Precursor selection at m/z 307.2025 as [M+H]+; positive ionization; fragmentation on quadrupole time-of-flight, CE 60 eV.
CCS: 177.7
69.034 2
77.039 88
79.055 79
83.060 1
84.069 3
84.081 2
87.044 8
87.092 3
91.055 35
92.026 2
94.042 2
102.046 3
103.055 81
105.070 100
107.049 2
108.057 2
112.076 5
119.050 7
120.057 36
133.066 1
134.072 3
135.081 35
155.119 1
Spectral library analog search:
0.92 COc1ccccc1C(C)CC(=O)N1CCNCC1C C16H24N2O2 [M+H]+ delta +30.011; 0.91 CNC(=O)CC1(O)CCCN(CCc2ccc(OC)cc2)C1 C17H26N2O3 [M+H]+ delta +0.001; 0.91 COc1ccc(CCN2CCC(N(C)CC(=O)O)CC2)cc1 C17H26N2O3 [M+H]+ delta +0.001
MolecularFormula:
C17H26N2O3
Neutral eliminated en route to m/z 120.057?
C9H19N2O2
Identify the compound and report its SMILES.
COc1cccc(C(C)N2CCN(CCCC(=O)O)CC2)c1
